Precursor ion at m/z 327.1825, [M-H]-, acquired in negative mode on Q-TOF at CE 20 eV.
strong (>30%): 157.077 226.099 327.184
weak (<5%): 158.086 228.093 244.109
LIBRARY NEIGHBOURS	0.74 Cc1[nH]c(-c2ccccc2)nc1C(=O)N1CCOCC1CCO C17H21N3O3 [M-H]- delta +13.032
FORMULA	C18H24N4O2
SMILES	Cc1nccn1-c1ccc(C(C)NC(=O)N2CCCC2CO)cc1
